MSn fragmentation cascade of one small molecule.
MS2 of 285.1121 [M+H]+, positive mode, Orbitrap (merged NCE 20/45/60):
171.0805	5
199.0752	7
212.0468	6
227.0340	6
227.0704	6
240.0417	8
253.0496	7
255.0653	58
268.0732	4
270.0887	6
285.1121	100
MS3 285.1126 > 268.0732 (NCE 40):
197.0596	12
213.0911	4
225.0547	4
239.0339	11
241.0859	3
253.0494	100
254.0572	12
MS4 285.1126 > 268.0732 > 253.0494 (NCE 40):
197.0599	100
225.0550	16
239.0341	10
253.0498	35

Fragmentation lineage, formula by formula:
C17H17O4+ -(CH5)-> C16H12O4+ -(CH3)-> C15H9O4+
Give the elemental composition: C17H16O4. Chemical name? Furopinnarin. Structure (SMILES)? CC(C)(C=C)c1c2occc2c(OC)c2ccc(=O)oc12.
